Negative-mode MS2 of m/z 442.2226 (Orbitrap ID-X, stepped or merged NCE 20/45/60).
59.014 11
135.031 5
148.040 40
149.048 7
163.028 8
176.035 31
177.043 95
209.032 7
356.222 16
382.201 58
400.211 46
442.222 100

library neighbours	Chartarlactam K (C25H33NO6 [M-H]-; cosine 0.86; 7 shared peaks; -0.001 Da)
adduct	[M-H]-
formula	C25H33NO6
class	Isoindoles and derivatives / Isoindoles
name	Stachyin A
smiles	CC(=O)OC1CC2(C)C(CCC(C)C23Cc2c(O)cc4c(c2O3)CNC4=O)C(C)(C)C1O
